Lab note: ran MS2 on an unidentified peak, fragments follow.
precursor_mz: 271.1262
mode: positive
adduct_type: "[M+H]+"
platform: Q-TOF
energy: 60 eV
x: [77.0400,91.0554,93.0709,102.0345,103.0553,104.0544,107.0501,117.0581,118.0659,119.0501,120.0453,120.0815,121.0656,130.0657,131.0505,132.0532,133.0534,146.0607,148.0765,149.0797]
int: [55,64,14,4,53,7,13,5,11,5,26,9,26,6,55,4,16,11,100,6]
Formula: C13H16F2N2O2
Smiles: CC(F)(F)CNC(=O)C1NCCOc2ccccc21
